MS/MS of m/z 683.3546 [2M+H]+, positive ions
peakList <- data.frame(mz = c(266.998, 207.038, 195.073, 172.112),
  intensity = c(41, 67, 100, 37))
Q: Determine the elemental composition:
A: C19H23N3O3
Q: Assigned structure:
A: c1cc(C)c(NC(C)=O)cc1C(=O)NCc1ccnc(OCCC)c1
Q: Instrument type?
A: Bruker timsTOF Pro 2
Q: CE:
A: 60 eV
Q: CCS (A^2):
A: 242.2
